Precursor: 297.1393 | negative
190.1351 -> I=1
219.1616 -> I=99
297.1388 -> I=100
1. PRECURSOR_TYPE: [M-H]-
2. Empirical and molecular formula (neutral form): C13H22N4O2S
3. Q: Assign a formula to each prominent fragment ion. 219.1616 C12H19N4-
4. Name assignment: 5-[(3R,4R)-4-cyclopropyl-1-methanesulfonylpyrrolidin-3-yl]-3-(propan-2-yl)-1H-1,2,4-triazole
5. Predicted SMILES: CC(C)c1n[nH]c(C2CN(S(C)(=O)=O)CC2C2CC2)n1
6. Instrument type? Bruker timsTOF Pro 2
7. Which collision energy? 20 eV
8. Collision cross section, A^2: 179.8
